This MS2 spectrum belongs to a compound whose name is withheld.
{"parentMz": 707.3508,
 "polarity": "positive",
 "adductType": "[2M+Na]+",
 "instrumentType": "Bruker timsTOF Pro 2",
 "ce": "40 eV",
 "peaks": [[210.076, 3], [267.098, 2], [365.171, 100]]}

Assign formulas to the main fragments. 365.171 C17H22N6NaO2+
Deduce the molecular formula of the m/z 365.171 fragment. C17H22N6NaO2+
Formula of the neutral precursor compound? C17H22N6O2
Identify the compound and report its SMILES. Cc1cc(C)n2ncc(-c3noc(CNC(=O)CC(C)(C)C)n3)c2n1
